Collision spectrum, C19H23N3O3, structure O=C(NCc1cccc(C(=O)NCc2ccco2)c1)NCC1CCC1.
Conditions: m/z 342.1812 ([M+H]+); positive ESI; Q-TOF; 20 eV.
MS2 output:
69.070	29
81.034	999
84.081	82
86.096	165
98.097	945
134.061	52
142.097	25
149.072	49
163.088	69
166.124	24
231.114	145
238.156	187
245.128	664
274.155	43
325.154	184
342.181	45
Collision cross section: 188.8
